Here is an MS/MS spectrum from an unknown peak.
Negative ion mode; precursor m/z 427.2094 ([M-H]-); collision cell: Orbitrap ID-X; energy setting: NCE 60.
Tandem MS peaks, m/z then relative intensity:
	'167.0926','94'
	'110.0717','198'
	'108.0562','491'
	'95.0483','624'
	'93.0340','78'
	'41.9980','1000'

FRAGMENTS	110.0717 C5H8N3-, 108.0562 C5H6N3-, 95.0483 C4H5N3-, 93.0340 C6H5O-, 41.9980 CNO-
FORMULA	C21H28N6O4
RDBE	11
SMILES	CNC(=O)Cn1nc(NC(=O)NC(C)c2ccc(OCC(=O)NC3CC3)cc2)cc1C
